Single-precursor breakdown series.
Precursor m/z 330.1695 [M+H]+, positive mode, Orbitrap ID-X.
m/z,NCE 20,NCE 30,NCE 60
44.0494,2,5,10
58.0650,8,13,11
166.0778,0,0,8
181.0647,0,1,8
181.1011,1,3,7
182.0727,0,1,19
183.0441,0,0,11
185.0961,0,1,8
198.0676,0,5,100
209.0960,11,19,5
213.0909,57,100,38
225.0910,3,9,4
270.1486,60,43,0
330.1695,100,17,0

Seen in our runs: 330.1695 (C19H24NO4+) tops the low-energy scan, 198.0676 (C13H10O2+) tops the high-energy scan.
Fragments: 270.1486 C17H20NO2+, 213.0909 C14H13O2+, 209.0960 C15H13O+, 198.0676 C13H10O2+, 183.0441 C12H7O2+, 182.0727 C13H10O+, 58.0650 C3H8N+
Formula: C19H23NO4
Class: Alkaloids and derivatives > Amaryllidaceae alkaloids
Name: O-Acetylgalanthamine
Smiles: CC(=O)OC1C=CC23CCN(C)Cc4ccc(OC)c(c42)OC3C1
Main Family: Amaryllidaceae
